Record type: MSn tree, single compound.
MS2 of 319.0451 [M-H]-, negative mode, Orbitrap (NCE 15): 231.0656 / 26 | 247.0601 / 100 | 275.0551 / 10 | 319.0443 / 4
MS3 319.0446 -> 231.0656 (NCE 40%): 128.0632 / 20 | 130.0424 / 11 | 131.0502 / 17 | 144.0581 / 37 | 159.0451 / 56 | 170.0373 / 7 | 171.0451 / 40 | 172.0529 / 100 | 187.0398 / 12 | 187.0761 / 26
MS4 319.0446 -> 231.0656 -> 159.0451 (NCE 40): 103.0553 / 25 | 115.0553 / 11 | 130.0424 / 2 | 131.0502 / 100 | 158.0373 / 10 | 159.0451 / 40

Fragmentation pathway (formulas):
C15H11O8- -(C2O4)-> C13H11O4-
Question: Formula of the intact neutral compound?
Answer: C15H12O8
Question: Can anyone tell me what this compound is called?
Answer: alternarian acid
Question: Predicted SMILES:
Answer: COc1cc(O)c(C(=O)O)c(-c2c(C)cc(C(=O)O)oc2=O)c1
